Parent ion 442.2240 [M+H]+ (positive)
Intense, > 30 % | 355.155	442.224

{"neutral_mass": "441.2165", "candidate_formulas": "C26H27N5O2 (+0.6 ppm), C20H32ClF4N3O (-0.6 ppm), C26H35NOS2 (+1.6 ppm), C18H31N7O4S (+2.0 ppm), C23H33F2NO3S (+4.1 ppm); 52 CHNOPSFCl formulas within 5 ppm", "formula": "C26H27N5O2", "fragments": "355.155 C22H19N4O+", "smiles": "O=C(NCCCN1CCOCC1)c1cc(-c2ccccc2)nc2n[nH]c(-c3ccccc3)c12", "name": "N-[3-(MORPHOLIN-4-YL)PROPYL]-3,6-DIPHENYL-2H-PYRAZOLO[3,4-B]PYRIDINE-4-CARBOXAMIDE", "instrument": "Orbitrap ID-X", "collision_energy": "NCE 20"}
